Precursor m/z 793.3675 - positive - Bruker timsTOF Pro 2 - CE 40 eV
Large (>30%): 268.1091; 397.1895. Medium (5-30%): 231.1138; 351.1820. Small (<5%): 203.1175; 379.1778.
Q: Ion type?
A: [2M+H]+
Q: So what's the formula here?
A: C21H24N4O4
Q: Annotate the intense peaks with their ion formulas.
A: 351.1820 C20H23N4O2+; 268.1091 C15H14N3O2+; 231.1138 C13H15N2O2+
Q: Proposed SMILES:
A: c1c(NC(=O)c2n[nH]c3c2CCCC3)cccc1C(=O)N1CCCCC1C(=O)O
